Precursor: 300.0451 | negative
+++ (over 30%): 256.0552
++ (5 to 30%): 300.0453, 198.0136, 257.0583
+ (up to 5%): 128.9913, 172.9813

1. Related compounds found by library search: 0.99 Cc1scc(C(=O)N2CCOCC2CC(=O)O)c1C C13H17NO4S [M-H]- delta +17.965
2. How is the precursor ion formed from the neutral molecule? [M-H]-
3. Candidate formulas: C9H14F3N3OS2 (-2.2 ppm), C13H13ClFNO4 (+2.2 ppm), C19H8FNO2 (-5.1 ppm); 54 CHNOPSFCl formulas within 10 ppm
4. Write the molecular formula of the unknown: C13H13ClFNO4
5. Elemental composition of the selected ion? C13H12ClFNO4-
6. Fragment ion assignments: 256.0552 C12H12ClFNO2-; 198.0136 C9H6ClFNO-; 128.9913 C6H3ClF-
7. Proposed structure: O=C(O)CC1COCCN1C(=O)c1ccc(F)c(Cl)c1
8. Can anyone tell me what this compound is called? 2-[4-(3-chloro-4-fluorobenzoyl)morpholin-3-yl]acetic acid
9. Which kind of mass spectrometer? Bruker timsTOF Pro 2
10. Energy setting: 20 eV
